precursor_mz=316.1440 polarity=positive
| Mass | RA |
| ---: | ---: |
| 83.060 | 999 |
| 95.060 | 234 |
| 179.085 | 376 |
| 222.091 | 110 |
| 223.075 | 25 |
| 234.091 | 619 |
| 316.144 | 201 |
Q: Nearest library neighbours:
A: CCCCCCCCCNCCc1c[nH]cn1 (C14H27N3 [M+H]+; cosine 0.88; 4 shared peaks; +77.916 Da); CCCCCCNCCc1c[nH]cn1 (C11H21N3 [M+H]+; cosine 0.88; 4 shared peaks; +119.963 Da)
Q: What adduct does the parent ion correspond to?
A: [M+H]+
Q: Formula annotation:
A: C12H21N5O3S
Q: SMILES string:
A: Cc1[nH]ncc1CNC(=O)N1CCCN(S(C)(=O)=O)CC1
Q: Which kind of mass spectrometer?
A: Orbitrap ID-X
Q: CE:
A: NCE 15%
